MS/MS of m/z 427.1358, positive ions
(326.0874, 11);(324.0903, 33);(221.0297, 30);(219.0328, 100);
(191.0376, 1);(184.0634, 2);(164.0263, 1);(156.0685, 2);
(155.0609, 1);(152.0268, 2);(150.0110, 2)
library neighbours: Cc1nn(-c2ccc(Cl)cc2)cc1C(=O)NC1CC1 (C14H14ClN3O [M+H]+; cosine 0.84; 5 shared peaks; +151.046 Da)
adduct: [M+H]+
formula: C22H23ClN4OS
smiles: Cc1c(C(=O)Nc2ccc(CN3CCSCC3)cc2)cnn1-c1cccc(Cl)c1
instrument: Bruker timsTOF Pro 2
collision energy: 20/40/60 eV combined
ccs: 222.2
